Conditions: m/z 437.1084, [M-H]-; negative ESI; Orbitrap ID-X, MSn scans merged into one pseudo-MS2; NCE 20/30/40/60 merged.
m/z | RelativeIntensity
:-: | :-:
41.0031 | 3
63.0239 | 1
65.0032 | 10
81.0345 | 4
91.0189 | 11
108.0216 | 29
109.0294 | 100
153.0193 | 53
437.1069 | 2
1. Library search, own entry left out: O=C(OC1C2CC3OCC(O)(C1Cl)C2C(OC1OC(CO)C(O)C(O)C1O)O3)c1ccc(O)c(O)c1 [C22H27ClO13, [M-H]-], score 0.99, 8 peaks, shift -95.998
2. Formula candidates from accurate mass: C18H25Cl2F5O2 (+1.1 ppm), C20H22O11 (-1.2 ppm), C13H20ClFN8O6 (-4.9 ppm); 145 CHNOPSFCl formulas within 5 ppm
3. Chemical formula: C20H22O11
4. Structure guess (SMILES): O=C(OCc1ccc(OC2OC(CO)C(O)C(O)C2O)c(O)c1)c1ccc(O)c(O)c1
5. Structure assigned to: Oreganol
